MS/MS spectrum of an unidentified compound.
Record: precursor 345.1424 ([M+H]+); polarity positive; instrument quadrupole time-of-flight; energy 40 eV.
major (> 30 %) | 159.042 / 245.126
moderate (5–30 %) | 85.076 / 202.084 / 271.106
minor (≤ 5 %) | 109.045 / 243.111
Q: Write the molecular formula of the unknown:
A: C16H19F3N2O3
Q: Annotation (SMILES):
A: CC(C(=O)O)C(=O)N1CCN(Cc2ccc(C(F)(F)F)cc2)CC1
